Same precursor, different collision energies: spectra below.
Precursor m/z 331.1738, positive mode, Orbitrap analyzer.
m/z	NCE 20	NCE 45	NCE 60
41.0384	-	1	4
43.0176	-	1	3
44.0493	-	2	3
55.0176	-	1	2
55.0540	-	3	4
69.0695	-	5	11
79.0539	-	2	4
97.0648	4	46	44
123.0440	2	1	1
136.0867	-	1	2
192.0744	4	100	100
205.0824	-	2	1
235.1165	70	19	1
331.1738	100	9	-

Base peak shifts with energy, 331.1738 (C15H22F3N4O+) first, then 192.0744 (C7H9F3N3+) at the top of the ramp.
Question: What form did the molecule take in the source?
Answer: [M+H]+
Question: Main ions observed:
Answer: 235.1165 C9H14F3N4+; 192.0744 C7H9F3N3+; 97.0648 C6H9O+; 69.0695 C5H9+
Question: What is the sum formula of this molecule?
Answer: C15H21F3N4O
Question: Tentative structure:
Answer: CN(Cc1nnc2n1CC(C(F)(F)F)CC2)C(=O)C1CC1(C)C
